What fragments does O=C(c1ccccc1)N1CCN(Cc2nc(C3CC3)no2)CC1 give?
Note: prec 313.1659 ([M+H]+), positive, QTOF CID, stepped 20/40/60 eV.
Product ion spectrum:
Major [> 30 %]: 105.0345 [C7H5O+],203.1197 [C12H15N2O+]. Moderate [5–30 %]: 77.0393 [C6H5+],148.0767 [C9H10NO+]. Minor [≤ 5 %]: 174.0924 [C11H12NO+].
CCS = 181.0
